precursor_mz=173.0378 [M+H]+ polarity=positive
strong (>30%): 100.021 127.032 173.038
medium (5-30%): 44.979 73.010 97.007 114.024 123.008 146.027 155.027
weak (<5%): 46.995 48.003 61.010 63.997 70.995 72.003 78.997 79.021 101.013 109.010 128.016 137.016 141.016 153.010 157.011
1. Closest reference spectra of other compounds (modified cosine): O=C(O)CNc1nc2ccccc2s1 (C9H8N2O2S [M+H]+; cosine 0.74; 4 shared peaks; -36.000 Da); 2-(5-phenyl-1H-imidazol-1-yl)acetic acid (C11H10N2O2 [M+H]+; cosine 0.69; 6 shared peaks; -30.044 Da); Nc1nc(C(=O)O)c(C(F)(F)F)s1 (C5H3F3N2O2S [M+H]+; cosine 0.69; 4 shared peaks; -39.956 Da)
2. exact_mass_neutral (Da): 172.0306
3. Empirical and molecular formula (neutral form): C6H8N2O2S
4. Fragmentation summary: 155.027 C6H7N2OS+; 127.032 C5H7N2S+; 114.024 C4H6N2S+; 100.021 C4H6NS+
5. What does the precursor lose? H2O (water) to 155.027; CH2O2 (formic acid (or H2O + CO)) to 127.032
6. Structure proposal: OC(=O)CNc1nc(C)cs1
7. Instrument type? Orbitrap ID-X, MSn scans merged into one pseudo-MS2
8. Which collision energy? NCE 20/40/45/60 merged
